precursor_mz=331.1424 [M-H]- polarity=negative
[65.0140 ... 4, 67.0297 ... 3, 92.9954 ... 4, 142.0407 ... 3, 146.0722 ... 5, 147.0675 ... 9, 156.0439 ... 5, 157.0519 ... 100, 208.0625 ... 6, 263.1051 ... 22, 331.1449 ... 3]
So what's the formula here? C17H16N8
Assigned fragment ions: 208.0625 C11H6N5-, 157.0519 C8H5N4-, 156.0439 C8H4N4-, 67.0297 C3H3N2-, 65.0140 C3HN2-
Proposed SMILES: c1cc(Nc2cc(C3CC3)[nH]n2)nc(Nc2ccc3nc[nH]c3c2)n1
MS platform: Orbitrap ID-X
Energy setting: NCE 45
